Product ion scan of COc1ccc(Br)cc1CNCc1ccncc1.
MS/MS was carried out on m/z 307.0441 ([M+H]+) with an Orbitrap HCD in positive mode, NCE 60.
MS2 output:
80.049:2[C5H6N+] 89.038:9[C7H5+] 90.046:39[C7H6+] 91.054:7[C7H7+] 92.062:19[C7H8+] 120.057:5[C8H8O+] 168.965:100[C7H6Br+] 170.980:5[C7H8Br+] 186.975:6[C7H8BrO+] 196.971:10 198.975:13[C8H8BrO+]
